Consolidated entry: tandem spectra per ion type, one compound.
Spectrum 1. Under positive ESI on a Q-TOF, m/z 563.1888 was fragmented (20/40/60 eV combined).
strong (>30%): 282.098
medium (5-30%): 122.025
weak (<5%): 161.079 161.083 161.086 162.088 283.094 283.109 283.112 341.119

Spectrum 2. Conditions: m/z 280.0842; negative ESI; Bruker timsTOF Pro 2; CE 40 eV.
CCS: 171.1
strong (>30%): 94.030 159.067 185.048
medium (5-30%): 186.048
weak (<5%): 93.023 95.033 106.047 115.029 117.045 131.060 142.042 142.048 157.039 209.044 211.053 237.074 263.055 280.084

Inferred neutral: 281.0908 from 563.1888 as [2M+H]+, 281.0915 from 280.0842 as [M-H]-
What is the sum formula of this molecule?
C14H11N5O2
Product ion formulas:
from the [2M+H]+ precursor, 282.098 C14H12N5O2+, 161.083 C8H9N4+, 122.025 C6H4NO2+
In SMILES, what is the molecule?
c1ccc(NC(=O)c2ccc(O)nc2)cc1-c1nnc[nH]1
Name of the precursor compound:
6-hydroxy-N-[3-(4H-1,2,4-triazol-3-yl)phenyl]pyridine-3-carboxamide
